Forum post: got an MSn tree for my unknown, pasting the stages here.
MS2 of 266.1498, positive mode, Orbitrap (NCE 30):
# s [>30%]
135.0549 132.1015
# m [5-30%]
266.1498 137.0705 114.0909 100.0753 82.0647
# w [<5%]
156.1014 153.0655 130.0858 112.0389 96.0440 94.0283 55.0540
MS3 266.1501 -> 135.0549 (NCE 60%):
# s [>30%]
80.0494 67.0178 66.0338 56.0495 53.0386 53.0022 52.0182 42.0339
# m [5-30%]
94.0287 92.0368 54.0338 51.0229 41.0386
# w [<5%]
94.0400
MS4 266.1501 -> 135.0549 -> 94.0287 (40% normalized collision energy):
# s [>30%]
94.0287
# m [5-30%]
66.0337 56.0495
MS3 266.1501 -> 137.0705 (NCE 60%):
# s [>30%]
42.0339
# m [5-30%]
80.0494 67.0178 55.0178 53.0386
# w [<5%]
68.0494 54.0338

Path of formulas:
C13H20N3O3+ -(C6H13NO2)-> C7H7N2O+ -(C2H3N)-> C5H4NO+
C13H20N3O3+ -(C6H11NO2)-> C7H9N2O+
Question: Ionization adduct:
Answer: [M+H]+
Question: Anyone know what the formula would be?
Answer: C13H19N3O3
Question: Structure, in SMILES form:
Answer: COC1CC(CO)N(C(=O)c2cnc(C)nc2C)C1
